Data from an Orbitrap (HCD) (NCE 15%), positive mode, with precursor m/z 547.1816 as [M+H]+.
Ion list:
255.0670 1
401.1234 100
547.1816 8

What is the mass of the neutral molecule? 546.1737
Which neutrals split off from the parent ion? C6H10O4 (an anhydro-deoxyhexose) to 401.1234
MolecularFormula: C27H30O12
Class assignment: Isoflavonoid O-glycosides
Inferred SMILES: CC1OC(Oc2ccc(-c3coc4cc(OC5OC(C)C(O)C(O)C5O)ccc4c3=O)cc2)C(O)C(O)C1O
Producer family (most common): Streptomycetaceae
